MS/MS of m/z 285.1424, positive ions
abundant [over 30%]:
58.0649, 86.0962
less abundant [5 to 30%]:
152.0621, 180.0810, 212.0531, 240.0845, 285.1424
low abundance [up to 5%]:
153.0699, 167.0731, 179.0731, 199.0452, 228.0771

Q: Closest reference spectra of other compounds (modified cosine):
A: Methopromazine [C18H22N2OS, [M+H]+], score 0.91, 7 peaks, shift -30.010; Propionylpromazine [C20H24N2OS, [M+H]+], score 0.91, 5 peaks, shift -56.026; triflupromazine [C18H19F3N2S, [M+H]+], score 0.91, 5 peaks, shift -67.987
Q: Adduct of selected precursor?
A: [M+H]+
Q: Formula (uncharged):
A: C17H20N2S
Q: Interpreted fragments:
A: 180.0810 C13H10N+, 86.0962 C5H12N+, 58.0649 C3H8N+
Q: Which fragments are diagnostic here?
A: 58.0649 = dimethyliminium
Q: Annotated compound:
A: promazine
Q: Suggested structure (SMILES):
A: CN(C)CCCN1c2ccccc2Sc2ccccc21
Q: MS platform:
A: Orbitrap ID-X, MSn scans merged into one pseudo-MS2
Q: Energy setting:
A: merged NCE 20/30/40/60
